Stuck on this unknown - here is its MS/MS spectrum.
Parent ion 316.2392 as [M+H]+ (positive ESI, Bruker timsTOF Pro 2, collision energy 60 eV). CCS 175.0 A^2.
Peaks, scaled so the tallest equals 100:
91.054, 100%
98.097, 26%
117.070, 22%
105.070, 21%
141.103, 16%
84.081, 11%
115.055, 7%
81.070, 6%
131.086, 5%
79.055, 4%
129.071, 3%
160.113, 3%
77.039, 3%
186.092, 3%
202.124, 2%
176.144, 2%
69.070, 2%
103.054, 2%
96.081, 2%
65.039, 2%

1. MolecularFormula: C19H29N3O
2. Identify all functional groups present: secondary amine; urea; benzene ring; piperidine
3. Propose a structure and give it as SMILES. CC1(c2ccccc2)CCCN(C(=O)NCC2CCNCC2)C1
